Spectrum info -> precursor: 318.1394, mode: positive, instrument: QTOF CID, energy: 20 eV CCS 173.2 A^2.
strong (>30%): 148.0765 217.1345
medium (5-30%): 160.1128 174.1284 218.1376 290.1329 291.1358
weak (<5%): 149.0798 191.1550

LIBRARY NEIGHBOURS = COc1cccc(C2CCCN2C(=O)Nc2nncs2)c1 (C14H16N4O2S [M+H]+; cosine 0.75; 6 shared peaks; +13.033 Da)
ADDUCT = [M+H]+
FORMULA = C15H19N5OS
FRAGMENTS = 217.1345 C13H17N2O+, 191.1550 C12H19N2+, 174.1284 C12H16N+, 160.1128 C11H14N+
SMILES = c1ccc(N(C)C)cc1C1CCCN1C(=O)Nc1cnns1
